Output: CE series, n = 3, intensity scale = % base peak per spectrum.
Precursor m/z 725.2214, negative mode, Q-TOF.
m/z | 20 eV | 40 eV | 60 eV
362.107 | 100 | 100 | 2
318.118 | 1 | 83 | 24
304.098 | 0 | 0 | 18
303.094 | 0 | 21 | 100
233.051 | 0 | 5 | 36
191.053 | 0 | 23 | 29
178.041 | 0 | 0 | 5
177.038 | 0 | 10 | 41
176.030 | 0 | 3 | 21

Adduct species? [2M-H]-. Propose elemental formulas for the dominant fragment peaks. 362.107 C18H20NO5S-, 318.118 C17H20NO3S-, 177.038 C10H9OS-, 176.030 C10H8OS-. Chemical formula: C18H21NO5S. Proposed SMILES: C1CC(N(CC(=O)O)C(=O)c2sc3ccc(OC)cc3c2C)CCO1.
